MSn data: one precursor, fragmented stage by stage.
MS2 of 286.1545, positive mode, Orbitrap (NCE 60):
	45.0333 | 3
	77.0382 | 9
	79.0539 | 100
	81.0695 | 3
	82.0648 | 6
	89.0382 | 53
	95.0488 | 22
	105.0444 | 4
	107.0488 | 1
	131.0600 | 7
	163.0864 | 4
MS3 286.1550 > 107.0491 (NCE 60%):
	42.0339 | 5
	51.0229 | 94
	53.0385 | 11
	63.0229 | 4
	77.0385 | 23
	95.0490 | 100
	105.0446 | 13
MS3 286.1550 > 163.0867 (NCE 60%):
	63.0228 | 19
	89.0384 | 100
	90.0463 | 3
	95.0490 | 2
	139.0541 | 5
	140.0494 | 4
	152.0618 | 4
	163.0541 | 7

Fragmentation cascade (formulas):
C16H20N3O2+ -(C9H13N3O)-> C7H7O+
C16H20N3O2+ -(C7H9NO)-> C9H11N2O+
ADDUCT	[M+H]+
FORMULA	C16H19N3O2
SMILES	COCc1ccc(-c2noc(C3CC(N)C4CC34)n2)cc1
